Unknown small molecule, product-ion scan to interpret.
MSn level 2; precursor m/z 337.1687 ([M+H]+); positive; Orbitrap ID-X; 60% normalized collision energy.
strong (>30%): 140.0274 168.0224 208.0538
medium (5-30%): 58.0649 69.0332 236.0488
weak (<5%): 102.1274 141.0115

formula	C16H24N4O2S
smiles	CC(C)N(C(=O)CSc1ccc(NC(=O)C2CC2)nn1)C(C)C
